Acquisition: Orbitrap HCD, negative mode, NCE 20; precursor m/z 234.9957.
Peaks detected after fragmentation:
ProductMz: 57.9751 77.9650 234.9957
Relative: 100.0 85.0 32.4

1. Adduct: [M-H]-
2. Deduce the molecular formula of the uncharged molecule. C5H8N4O3S2
3. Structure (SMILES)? CC(=O)N=c1sc(S(N)(=O)=O)nn1C
4. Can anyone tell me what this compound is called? methazolamide
